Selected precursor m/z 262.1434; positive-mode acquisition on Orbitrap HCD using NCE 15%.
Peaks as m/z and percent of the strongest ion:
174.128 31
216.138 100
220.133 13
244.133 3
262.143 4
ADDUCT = [M+H]+
FORMULA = C15H19NO3
SMILES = O=C(C)NC1(C(=O)O)CCC(c2ccccc2)CC1
